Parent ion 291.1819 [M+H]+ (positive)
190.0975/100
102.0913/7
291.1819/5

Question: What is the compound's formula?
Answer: C15H22N4O2
Question: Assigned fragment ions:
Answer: 190.0975 C10H12N3O+, 102.0913 C5H12NO+
Question: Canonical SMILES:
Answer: COC1CCN(C(=O)NC2CCN(c3ccccn3)C2)C1
Question: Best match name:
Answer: (3S)-3-methoxy-N-[1-(pyridin-2-yl)pyrrolidin-3-yl]pyrrolidine-1-carboxamide
Question: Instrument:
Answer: Orbitrap ID-X
Question: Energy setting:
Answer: NCE 20%
